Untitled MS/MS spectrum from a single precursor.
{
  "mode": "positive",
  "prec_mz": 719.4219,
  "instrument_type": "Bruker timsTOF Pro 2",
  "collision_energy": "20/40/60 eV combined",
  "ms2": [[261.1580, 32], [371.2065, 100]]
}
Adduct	[2M+Na]+
Neutral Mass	348.2161
Precursor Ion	C36H56N8NaO6+
Formula	C18H28N4O3
Groups	amide; alcohol; tertiary amine; piperazine
Smiles	CN1CCN(C(=O)CC2(O)CCCCC2)CC1c1nc(C2CC2)no1
Name	1-[3-(3-cyclopropyl-1,2,4-oxadiazol-5-yl)-4-methylpiperazin-1-yl]-2-(1-hydroxycyclohexyl)ethan-1-one
